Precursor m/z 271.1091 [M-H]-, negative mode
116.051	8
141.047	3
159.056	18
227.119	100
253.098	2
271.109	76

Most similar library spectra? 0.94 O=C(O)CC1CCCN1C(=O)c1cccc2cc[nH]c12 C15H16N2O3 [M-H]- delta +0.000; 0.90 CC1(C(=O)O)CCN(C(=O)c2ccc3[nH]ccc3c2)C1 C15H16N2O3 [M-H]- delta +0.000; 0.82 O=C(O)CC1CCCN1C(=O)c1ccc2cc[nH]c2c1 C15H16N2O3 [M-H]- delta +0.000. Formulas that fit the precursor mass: C15H16N2O3 (+1.0 ppm), C8H16N8OS (-1.5 ppm), C12H20ClF3O (+3.3 ppm); 28 CHNOPSFCl formulas within 10 ppm. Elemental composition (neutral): C15H16N2O3. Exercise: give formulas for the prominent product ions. 227.119 C14H15N2O-; 159.056 C9H7N2O-; 141.047 C9H5N2-; 116.051 C8H6N-. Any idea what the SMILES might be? CC(NC(=O)c1cccc2cc[nH]c12)(C(=O)O)C1CC1. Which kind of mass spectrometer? Bruker timsTOF Pro 2. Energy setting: 20 eV. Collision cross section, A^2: 163.6.
